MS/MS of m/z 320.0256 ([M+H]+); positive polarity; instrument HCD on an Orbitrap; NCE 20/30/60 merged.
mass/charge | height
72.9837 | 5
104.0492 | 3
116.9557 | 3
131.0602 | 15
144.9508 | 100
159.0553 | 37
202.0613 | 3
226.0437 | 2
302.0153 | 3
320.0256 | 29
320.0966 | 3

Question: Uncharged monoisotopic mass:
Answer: 319.0182
Question: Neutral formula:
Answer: C14H10ClN3O2S
Question: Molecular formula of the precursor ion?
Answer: C14H11ClN3O2S+
Question: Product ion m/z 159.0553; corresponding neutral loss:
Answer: C5H4ClNOS
Question: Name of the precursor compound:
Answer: 5-chloro-N-{[3-(furan-3-yl)pyrazin-2-yl]methyl}thiophene-2-carboxamide
Question: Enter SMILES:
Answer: O=C(NCc1nccnc1-c1ccoc1)c1ccc(Cl)s1
